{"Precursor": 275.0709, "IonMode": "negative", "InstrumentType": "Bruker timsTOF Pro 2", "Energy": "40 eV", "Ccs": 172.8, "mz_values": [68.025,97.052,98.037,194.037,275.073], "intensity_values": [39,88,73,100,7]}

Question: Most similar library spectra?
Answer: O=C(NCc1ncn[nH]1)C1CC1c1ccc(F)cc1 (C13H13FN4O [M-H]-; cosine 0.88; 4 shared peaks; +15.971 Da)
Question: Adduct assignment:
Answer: [M-H]-
Question: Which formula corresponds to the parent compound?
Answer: C13H13ClN4O
Question: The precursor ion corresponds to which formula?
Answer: C13H12ClN4O-
Question: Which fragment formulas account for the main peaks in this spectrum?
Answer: 97.052 C3H5N4-, 68.025 C2H2N3-
Question: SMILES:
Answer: O=C(NCc1nnc[nH]1)C1CC1c1ccc(Cl)cc1
Question: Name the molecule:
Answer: 2-(4-chlorophenyl)-N-[(4H-1,2,4-triazol-3-yl)methyl]cyclopropane-1-carboxamide
